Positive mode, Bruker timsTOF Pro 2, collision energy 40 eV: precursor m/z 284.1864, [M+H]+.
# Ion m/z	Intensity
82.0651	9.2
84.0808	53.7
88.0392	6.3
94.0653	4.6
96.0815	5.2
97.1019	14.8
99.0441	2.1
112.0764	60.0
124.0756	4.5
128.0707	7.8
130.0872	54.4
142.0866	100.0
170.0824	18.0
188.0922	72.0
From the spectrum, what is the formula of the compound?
C15H25NO4
Substructure-indicative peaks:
84.0808 = tetrahydropyridinium (piperidine type)
List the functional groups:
carboxylic acid; amide; piperidine
SMILES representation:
CC1CCCCC1OCC(=O)N1CCC(C(=O)O)CC1
